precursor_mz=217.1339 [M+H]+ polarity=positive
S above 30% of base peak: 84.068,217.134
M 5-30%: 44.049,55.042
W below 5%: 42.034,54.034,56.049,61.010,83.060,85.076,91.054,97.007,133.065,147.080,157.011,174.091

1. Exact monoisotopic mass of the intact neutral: 216.1263
2. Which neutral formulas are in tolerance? C13H16N2O (+1.7 ppm), C10H17FN2O2 (-3.6 ppm)
3. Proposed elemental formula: C13H16N2O
4. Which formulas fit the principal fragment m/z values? 84.068 C4H8N2+; 55.042 C3H5N+; 44.049 C2H6N+
5. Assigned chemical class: Benzenoids > Phenol ethers
6. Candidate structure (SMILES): c1ccc(C2CC2)c(OCC2=NCCN2)c1
7. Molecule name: cirazoline
8. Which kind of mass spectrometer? Orbitrap ID-X
9. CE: stepped or merged NCE 20/30/60
